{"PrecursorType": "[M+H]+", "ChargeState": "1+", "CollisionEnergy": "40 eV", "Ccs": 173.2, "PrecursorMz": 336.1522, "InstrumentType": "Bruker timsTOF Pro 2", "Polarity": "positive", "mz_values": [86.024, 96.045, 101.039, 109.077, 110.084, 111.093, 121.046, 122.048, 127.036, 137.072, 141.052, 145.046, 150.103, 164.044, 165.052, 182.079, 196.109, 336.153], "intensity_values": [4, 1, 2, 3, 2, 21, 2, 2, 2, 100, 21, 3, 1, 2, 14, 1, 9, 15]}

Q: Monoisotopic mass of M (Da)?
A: 335.1445
Q: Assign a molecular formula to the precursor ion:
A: C17H20F2N3O2+
Q: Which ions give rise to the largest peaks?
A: 165.052 C10H7F2+, 141.052 C8H7F2+, 111.093 C6H11N2+
Q: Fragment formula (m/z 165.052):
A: C10H7F2+
Q: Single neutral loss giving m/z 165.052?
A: C7H13N3O2
Q: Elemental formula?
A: C17H19F2N3O2
Q: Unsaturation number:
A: 9
Q: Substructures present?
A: amide; alcohol; benzene ring; pyrrolidine; pyrazole; aryl fluoride
Q: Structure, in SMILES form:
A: c1(C2CC(O)CN2C(=O)c2c(C)nn(C)c2C)ccc(F)c(F)c1
